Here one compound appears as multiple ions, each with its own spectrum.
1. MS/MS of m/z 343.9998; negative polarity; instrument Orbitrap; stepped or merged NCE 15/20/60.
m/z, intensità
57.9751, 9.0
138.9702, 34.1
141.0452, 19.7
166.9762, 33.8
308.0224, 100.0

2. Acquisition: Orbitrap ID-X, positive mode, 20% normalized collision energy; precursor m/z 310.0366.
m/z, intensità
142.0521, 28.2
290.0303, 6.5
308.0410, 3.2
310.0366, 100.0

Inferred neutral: 309.0304 from 343.9998 as [M+Cl]-, 309.0293 from 310.0366 as [M+H]+
Question: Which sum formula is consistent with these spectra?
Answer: C12H6F3N5S
Question: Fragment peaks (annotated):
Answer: from the [M+Cl]- precursor, 308.0224 C12H5F3N5S-
Question: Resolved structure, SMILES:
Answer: FC(F)(F)c1nnc2sc(-c3c[nH]c4ccccc34)nn12
